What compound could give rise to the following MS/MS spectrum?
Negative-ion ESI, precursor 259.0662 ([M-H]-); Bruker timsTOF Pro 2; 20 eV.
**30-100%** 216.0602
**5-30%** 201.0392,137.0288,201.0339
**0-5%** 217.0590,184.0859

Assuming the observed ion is [M-H]-, M is 259.0662 + 1.0073 = 260.0735 Da.
30 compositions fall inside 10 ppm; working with C12H12N4OS (+1.1 ppm; RDBE 9).
Formulas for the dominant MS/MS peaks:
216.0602 C11H10N3S-, loss of isocyanic acid (CHNO)
137.0288 C7H7NS-, loss of C5H4N3O
Confirmed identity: [2-methyl-4-(pyrimidin-2-ylsulfanyl)phenyl]urea, C12H12N4OS, Cc1cc(Sc2ncccn2)ccc1NC(N)=O
